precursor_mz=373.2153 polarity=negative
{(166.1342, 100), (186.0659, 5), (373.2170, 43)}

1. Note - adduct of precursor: [M-H]-
2. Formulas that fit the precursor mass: C19H27FN6O (-1.2 ppm), C21H30F4O (-1.9 ppm), C13H32ClFN6O3 (+4.6 ppm), C17H32FN4O2P (-5.7 ppm); 42 CHNOPSFCl formulas within 10 ppm
3. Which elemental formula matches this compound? C19H27FN6O
4. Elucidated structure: CC(C)CCc1cc(NC(=O)NC2CCN(c3ncccc3F)C2)n(C)n1
5. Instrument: Bruker timsTOF Pro 2
6. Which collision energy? 20 eV
7. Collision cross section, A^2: 207.3
